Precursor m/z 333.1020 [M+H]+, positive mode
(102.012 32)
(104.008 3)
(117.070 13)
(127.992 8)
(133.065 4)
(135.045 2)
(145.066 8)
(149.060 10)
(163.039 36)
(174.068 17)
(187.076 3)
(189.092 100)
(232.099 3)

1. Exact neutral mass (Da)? 332.0943
2. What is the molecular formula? C15H16N4O3S
3. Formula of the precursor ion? C15H17N4O3S+
4. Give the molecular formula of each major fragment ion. 189.092 C12H13O2+; 149.060 C9H9O2+; 127.992 C3H2N3OS+; 117.070 C9H9+; 102.012 C2H4N3S+
5. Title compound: 2-(2,3-dihydro-1,4-benzodioxin-6-yl)-N-(1,3,4-thiadiazol-2-yl)pyrrolidine-1-carboxamide
6. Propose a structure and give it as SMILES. O=C(Nc1nncs1)N1CCCC1c1ccc2c(c1)OCCO2
7. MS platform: Bruker timsTOF Pro 2
8. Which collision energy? 40 eV
9. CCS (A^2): 171.7
